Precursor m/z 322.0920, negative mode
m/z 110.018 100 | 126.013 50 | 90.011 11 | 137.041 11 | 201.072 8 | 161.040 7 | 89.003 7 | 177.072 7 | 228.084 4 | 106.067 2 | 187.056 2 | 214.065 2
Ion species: [M-H]-
Formula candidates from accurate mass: C16H18FNO3S (+0.4 ppm), C14H20F3NS2 (+1.1 ppm), C11H22ClN5S2 (-3.8 ppm); 53 CHNOPSFCl formulas within 10 ppm
Elemental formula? C16H18FNO3S
Which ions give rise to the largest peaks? 137.041 C8H6FO-, 110.018 C6H3FO-, 90.011 C6H2O-, 89.003 C6HO-
Translate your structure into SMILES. CCOc1cc(S(=O)(=O)Nc2ccc(C)cc2C)ccc1F
Instrument: Bruker timsTOF Pro 2
Which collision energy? 60 eV
Collision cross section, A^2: 176.6
